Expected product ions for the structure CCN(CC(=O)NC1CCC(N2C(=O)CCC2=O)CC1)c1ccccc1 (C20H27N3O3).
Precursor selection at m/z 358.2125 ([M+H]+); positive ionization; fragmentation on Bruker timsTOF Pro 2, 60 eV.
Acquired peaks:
134.0969 = 71
106.0654 = 100
105.0570 = 2
104.0497 = 2
79.0542 = 10
77.0385 = 13
